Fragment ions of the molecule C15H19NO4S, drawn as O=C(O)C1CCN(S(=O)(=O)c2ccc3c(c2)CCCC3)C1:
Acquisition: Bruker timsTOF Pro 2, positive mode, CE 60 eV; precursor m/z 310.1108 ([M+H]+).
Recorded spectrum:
141.0703 (0.02),
131.0861 (0.13),
129.0701 (0.16),
128.0628 (0.11),
127.0547 (0.03),
116.0624 (0.34),
115.0547 (0.20),
103.0546 (0.05),
91.0547 (1.00)
Ion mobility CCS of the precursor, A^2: 169.6
